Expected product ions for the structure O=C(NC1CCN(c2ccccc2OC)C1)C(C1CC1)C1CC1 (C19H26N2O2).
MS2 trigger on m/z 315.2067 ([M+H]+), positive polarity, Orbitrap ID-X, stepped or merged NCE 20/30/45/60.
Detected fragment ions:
315.207[100] [C19H27N2O2+]
176.107[54] [C11H14NO+]
67.054[46] [C5H7+]
95.085[41] [C7H11+]
133.052[26] [C8H7NO+]
219.113[19] [C12H15N2O2+]
160.075[15] [C10H10NO+]
161.083[15] [C10H11NO+]
55.054[15] [C4H7+]
136.076[11] [C8H10NO+]
93.070[8] [C7H9+]
174.091[8] [C11H12NO+]
120.044[6] [C7H6NO+]
121.052[6] [C7H7NO+]
191.081[6] [C10H11N2O2+]
134.060[5] [C8H8NO+]
193.134[4] [C11H17N2O+]
91.054[3] [C7H7+]
146.060[3] [C9H8NO+]
148.076[3] [C9H10NO+]
